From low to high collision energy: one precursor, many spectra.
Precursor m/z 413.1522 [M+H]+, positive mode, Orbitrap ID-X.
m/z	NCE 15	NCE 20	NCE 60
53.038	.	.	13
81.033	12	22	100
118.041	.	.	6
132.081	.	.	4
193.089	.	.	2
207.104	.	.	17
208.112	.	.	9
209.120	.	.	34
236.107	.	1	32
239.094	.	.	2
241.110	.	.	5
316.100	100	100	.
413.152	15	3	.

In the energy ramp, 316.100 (C17H18NO3S+) starts as the base peak and 81.033 (C5H5O+) ends as it.
1. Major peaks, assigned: 316.100 C17H18NO3S+; 236.107 C16H14NO+; 81.033 C5H5O+; 53.038 C4H5+
2. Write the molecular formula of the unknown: C22H24N2O4S
3. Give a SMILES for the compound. Cc1ccc(N(Cc2ccc(C(=O)NCc3ccco3)cc2)S(C)(=O)=O)cc1C
